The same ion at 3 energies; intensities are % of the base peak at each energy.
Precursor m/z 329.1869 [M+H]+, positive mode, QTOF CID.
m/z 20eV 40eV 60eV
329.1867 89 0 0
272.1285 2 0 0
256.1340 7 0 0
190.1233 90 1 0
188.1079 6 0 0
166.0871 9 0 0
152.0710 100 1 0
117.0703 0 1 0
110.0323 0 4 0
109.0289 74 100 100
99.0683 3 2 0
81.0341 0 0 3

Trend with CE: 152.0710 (C8H10NO2+) dominant early, 109.0289 (C6H5O2+) dominant late.
Q: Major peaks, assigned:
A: 190.1233 C12H16NO+, 152.0710 C8H10NO2+, 109.0289 C6H5O2+
Q: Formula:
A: C19H24N2O3
Q: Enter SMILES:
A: Cc1ccoc1C(=O)N(C)CC1OCCN(C)C1c1ccccc1
